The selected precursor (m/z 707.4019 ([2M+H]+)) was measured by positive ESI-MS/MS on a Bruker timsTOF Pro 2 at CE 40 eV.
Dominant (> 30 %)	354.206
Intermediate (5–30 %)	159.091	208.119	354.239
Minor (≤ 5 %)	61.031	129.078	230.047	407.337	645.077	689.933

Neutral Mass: 353.1964
Formula: C18H23N7O
Groups: amide; tertiary amine; benzene ring; imidazole
Smiles: CNC(=O)C1Cn2c(C)nnc2CN1CCc1nc2ccccc2n1C
